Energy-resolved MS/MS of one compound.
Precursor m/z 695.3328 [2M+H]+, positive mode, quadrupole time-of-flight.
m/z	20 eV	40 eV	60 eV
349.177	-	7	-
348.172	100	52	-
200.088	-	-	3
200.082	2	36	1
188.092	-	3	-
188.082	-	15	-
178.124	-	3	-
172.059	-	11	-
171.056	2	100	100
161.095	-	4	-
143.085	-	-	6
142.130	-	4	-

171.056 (C10H7N2O+) becomes the base peak at high energy, while 348.172 (C21H22N3O2+) holds that role at low energy.
{"fragments": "348.172 C21H22N3O2+, 200.082 C11H10N3O+, 188.082 C10H10N3O+, 171.056 C10H7N2O+", "formula": "C21H21N3O2", "smiles": "c1(-c2ccccc2)n[nH]cc1C(=O)NCC1CCOC1c1ccccc1"}
